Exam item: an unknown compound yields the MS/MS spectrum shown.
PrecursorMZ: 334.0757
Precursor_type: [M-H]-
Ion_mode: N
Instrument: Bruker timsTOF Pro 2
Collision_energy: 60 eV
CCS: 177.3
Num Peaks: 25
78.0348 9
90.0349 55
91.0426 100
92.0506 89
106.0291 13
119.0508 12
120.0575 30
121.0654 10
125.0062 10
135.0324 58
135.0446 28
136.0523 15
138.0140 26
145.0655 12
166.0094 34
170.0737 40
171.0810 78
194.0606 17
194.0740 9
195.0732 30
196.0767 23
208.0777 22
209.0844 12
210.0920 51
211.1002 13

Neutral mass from [M-H]-: 334.0757 + 1.0073 = 335.0830 Da.
78 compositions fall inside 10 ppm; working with C16H17NO5S (+0.7 ppm; RDBE 9).
So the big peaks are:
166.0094 C8H6O2S-, loss of C8H10NO3
138.0140 C7H6OS-, loss of C9H10NO4
135.0324 C7H5NO2-, loss of C9H11O3S
120.0575 C8H8O-, loss of C8H8NO4S
119.0508 C8H7O-, loss of C8H9NO4S
106.0291 C6H4NO-, loss of C10H12O4S
92.0506 C6H6N-, loss of C10H10O5S
91.0426 C6H5N-, loss of C10H11O5S
90.0349 C6H4N-, loss of C10H12O5S
Result: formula C16H17NO5S, SMILES COc1cc(C)c(S(=O)(=O)Nc2ccc(C(=O)O)cc2)c(C)c1
